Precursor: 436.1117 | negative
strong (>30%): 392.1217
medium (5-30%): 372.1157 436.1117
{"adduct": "[M-H]-", "neutral_mass": "437.1205", "candidate_formulas": "C17H31Cl2F2NOS2 (-0.6 ppm), C18H27Cl2FN3O2P (-2.8 ppm), C22H22ClF2NO4 (-3.6 ppm); 123 CHNOPSFCl formulas within 5 ppm", "formula": "C22H22ClF2NO4", "neutral_losses": "CO2 (carbon dioxide) to 392.1217", "smiles": "CC1(C)CCC(C)(C)c2c1cc(C(=O)Nc1cc(F)c(C(=O)O)c(F)c1)c(O)c2Cl", "instrument": "Orbitrap ID-X", "collision_energy": "30% (normalized)"}
